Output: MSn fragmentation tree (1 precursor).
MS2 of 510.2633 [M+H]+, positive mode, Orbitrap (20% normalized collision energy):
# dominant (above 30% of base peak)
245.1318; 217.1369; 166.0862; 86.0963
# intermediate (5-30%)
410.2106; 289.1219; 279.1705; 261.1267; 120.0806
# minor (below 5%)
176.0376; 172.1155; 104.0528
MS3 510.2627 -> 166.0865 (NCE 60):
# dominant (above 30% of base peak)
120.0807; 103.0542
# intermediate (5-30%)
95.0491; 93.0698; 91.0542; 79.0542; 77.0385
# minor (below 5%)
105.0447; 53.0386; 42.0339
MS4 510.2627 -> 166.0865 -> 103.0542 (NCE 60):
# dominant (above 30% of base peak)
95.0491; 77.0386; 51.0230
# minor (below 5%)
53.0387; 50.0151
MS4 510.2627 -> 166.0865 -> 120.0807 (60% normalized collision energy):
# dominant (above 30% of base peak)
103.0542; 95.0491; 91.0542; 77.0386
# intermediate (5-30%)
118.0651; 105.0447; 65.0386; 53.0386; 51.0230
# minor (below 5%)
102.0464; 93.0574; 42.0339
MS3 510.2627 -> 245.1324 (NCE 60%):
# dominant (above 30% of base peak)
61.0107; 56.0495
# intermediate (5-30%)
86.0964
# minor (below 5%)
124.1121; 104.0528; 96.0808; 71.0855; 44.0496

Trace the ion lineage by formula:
C25H40N3O6S+ -(C16H28N2O4S)-> C9H12NO2+ -(CH5NO2)-> C8H7+
C25H40N3O6S+ -(C16H28N2O4S)-> C9H12NO2+ -(CH2O2)-> C8H10N+
Top-ranked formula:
C25H39N3O6S
Give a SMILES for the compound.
CSCCC(NC(=O)OC(C)(C)C)C(=O)NC(CC(C)C)C(=O)NC(Cc1ccccc1)C(=O)O
Compound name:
Boc-Met-Leu-Phe-OH
